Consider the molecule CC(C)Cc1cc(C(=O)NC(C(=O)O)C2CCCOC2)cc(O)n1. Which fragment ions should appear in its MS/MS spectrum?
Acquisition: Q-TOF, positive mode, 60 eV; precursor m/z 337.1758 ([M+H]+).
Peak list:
- S (over 30%): 151.100 [C9H13NO+], 94.029 [C5H4NO+], 108.045 [C6H6NO+]
- M (5 to 30%): 84.082 [C5H10N+], 91.055 [C7H7+], 105.070, 79.055 [C6H7+], 109.052 [C6H7NO+], 152.058 [C7H8N2O2+], 77.039 [C6H5+], 207.114 [C11H15N2O2+], 150.092 [C9H12NO+], 80.050 [C5H6N+], 97.065 [C6H9O+], 107.086, 107.073 [C7H9N+], 195.113 [C10H15N2O2+], 91.042 [C6H5N+], 164.058 [C8H8N2O2+], 122.097 [C8H12N+]
